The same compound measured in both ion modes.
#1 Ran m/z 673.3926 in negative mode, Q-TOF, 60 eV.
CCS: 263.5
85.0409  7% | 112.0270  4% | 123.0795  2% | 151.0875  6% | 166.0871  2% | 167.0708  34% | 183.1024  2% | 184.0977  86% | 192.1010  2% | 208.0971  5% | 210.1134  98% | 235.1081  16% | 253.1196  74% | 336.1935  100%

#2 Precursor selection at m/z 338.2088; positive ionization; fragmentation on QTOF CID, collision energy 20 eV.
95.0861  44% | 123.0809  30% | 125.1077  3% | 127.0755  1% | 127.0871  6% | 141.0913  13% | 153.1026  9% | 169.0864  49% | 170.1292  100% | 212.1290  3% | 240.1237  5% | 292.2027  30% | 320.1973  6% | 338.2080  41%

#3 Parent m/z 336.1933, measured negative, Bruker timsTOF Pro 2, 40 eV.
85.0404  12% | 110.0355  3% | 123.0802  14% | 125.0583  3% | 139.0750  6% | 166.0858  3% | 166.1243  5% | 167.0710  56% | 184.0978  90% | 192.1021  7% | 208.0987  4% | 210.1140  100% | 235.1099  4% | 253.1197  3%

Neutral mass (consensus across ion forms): 337.1999 from 673.3926 as [2M-H]-, 337.2015 from 338.2088 as [M+H]+, 337.2006 from 336.1933 as [M-H]-
formula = C17H27N3O4
fragments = from the [M-H]- precursor, 210.1140 C11H16NO3-; 192.1021 C11H14NO2-; 184.0978 C9H14NO3-; 167.0710 C9H11O3-; 123.0802 C8H11O-
smiles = CC(NC(=O)CC1CCC(C(=O)O)CC1)c1nc(C(C)(C)C)no1
